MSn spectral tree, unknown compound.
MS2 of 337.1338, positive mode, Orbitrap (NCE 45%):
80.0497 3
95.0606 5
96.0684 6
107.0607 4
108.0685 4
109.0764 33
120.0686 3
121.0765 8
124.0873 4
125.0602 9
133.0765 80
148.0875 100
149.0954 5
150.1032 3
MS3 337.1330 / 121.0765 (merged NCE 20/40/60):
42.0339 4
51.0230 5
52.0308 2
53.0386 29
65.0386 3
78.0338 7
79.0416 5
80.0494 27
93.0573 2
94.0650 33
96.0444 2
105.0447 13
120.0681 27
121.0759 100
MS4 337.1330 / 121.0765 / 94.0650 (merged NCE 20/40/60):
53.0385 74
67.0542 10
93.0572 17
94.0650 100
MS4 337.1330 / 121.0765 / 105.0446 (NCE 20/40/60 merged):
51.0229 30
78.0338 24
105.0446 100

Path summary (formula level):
C15H21N4O3S+, minus C8H12N2O3S gives C7H9N2+, minus CHN gives C6H8N+
C15H21N4O3S+, minus C8H12N2O3S gives C7H9N2+, minus CH4 gives C6H5N2+
Q: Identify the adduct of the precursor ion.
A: [M+H]+
Q: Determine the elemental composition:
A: C15H20N4O3S
Q: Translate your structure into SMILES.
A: O=S(=O)(c1cccc(OC)c1)N1CC(N)C(c2cn(C)cn2)C1
Q: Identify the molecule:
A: rac-(3R,4S)-1-(3-methoxybenzenesulfonyl)-4-(1-methyl-1H-imidazol-4-yl)pyrrolidin-3-amine
